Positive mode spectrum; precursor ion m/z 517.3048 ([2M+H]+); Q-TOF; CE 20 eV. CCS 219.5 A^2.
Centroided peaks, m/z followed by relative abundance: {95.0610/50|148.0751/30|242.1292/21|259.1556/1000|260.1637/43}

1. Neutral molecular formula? C14H18N4O
2. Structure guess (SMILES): Cn1cc(CNC(=O)C(CN)c2ccccc2)cn1
